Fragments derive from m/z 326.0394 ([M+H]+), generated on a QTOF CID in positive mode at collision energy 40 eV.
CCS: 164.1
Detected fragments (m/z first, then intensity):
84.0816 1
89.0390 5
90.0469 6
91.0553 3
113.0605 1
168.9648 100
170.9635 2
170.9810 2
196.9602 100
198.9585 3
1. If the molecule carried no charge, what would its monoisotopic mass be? 325.0314
2. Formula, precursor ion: C14H17BrNO3+
3. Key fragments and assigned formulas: 196.9602 C8H6BrO+; 168.9648 C7H6Br+; 90.0469 C7H6+; 89.0390 C7H5+
4. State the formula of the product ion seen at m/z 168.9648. C7H6Br+
5. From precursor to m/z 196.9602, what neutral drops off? C6H11NO2
6. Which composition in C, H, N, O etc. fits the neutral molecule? C14H16BrNO3
7. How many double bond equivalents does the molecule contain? 7
8. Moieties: carboxylic acid, amide, benzene ring, aryl bromide
9. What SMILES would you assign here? Cc1c(Br)cccc1C(=O)NC(C)(C(=O)O)C1CC1
10. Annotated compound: 2-[(3-bromo-2-methylphenyl)formamido]-2-cyclopropylpropanoic acid
